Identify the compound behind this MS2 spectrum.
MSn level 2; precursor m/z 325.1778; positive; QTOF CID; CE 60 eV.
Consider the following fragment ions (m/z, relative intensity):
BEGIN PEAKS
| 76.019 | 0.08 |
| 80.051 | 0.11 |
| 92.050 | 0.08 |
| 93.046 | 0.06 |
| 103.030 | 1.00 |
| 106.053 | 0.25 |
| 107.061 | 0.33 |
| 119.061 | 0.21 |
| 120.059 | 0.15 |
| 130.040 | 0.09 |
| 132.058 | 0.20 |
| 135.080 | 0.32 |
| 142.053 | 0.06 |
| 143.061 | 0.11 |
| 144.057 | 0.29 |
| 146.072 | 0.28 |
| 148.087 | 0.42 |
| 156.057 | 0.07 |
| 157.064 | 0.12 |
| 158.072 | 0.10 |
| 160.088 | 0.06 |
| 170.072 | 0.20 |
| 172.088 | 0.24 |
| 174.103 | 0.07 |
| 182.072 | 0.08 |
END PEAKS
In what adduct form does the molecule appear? [M+H]+. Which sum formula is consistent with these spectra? C17H20N6O. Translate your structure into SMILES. COCc1nc(C)cc(N2CCN(c3cccc(C#N)n3)CC2)n1. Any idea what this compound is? 6-{4-[2-(methoxymethyl)-6-methylpyrimidin-4-yl]piperazin-1-yl}pyridine-2-carbonitrile.
